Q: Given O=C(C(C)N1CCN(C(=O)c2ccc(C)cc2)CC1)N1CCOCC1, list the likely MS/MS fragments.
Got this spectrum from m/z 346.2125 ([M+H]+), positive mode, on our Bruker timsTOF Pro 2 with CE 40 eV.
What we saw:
# HIGH (above 30% of base peak)
119.050
# MID (5-30%)
231.150, 91.055
# LOW (below 5%)
188.108, 162.092
